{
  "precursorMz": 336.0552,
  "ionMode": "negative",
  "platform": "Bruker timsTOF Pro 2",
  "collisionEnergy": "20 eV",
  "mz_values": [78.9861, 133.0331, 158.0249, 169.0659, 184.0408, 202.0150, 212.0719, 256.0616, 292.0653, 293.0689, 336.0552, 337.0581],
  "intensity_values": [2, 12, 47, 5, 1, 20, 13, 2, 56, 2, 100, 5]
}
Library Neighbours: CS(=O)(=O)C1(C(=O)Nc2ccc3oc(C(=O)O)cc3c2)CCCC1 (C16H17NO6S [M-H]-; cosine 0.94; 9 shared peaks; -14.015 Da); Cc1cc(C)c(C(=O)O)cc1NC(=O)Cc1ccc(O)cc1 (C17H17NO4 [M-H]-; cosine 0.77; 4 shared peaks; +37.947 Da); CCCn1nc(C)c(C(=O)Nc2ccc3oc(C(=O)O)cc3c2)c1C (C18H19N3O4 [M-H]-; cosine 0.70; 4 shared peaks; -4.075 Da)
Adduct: [M-H]-
Formula: C15H15NO6S
Precursor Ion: C15H14NO6S-
Smiles: CS(=O)(=O)C1(C(=O)Nc2ccc3oc(C(=O)O)cc3c2)CCC1
